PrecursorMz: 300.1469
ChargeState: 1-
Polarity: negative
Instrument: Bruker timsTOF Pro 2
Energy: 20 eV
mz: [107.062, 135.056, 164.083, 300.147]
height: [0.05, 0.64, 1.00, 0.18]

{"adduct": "[M-H]-", "formula": "C15H19N5O2", "smiles": "Cn1nc(C(=O)NC2(c3ncc[nH]3)CCOC2)cc1C1CC1"}
